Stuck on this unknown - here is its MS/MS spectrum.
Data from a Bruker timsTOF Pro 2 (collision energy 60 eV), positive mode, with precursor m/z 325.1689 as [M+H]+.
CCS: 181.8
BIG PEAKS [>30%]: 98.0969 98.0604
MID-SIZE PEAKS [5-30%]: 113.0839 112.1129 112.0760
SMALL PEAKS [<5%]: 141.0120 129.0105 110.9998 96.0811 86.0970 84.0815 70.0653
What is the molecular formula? C17H25ClN2O2. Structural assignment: N1(CCNC(=O)C(C)(C)Oc2ccc(Cl)cc2)CCCCC1.
